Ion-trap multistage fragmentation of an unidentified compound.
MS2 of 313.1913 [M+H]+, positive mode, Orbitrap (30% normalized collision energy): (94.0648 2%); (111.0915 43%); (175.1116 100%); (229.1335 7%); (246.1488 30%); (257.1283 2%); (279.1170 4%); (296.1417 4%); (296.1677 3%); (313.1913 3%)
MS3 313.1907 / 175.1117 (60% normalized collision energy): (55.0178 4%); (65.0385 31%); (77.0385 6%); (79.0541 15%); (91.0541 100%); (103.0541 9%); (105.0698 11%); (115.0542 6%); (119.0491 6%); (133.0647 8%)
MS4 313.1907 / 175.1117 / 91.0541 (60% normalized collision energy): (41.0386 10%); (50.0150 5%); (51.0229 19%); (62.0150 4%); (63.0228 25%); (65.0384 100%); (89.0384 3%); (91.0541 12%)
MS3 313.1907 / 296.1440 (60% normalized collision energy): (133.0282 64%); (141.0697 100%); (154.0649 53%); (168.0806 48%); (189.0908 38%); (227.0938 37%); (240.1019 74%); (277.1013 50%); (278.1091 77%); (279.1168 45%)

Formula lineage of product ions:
C19H25N2O2+, minus C7H10N2O gives C12H15O+, minus C5H8O gives C7H7+
{"formula": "C19H24N2O2", "smiles": "CC1(C)CCc2cc(CC(=O)NCCn3cccc3)ccc2O1"}
